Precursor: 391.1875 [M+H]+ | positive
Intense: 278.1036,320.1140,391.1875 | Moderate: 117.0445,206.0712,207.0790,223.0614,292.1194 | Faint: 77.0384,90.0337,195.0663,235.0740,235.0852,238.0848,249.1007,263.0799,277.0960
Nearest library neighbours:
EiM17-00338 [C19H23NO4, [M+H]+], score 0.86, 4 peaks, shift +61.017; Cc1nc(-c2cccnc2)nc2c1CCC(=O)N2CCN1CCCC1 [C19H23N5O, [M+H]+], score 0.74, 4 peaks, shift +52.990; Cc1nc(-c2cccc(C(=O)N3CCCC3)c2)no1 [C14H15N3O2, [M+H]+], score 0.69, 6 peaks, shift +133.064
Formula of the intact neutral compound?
C21H22N6O2
What's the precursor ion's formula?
C21H23N6O2+
List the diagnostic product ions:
77.0384 = phenyl
What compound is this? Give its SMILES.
c1(CCC(=O)N2CCCC2)nnc2c3cc(-c4ccc(OC)cc4)nn3ccn12
Which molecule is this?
3-[9-(4-METHOXYPHENYL)PYRAZOLO[1,5-A][1,2,4]TRIAZOLO[3,4-C]PYRAZIN-3-YL]-1-(1-PYRROLIDINYL)-1-PROPANONE
Instrument:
Orbitrap ID-X, MSn scans merged into one pseudo-MS2
Energy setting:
NCE 20/30/40/60 merged
